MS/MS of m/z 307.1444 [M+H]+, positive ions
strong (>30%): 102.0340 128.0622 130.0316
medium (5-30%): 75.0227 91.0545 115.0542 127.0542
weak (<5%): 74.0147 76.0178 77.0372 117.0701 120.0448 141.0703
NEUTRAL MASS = 306.1368
CANDIDATE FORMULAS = C10H20FN6O2P (+0.6 ppm), C19H18N2O2 (+1.0 ppm), C12H18N8S (-1.3 ppm), C11H19F5N2O2 (+1.5 ppm), C15H14N8 (+9.7 ppm); 32 CHNOPSFCl formulas within 10 ppm
FORMULA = C19H18N2O2
RDBE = 12
SMILES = N#Cc1cccc(C(=O)NCC2CCOC2c2ccccc2)c1
INSTRUMENT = Bruker timsTOF Pro 2
COLLISION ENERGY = 60 eV
CCS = 178.5
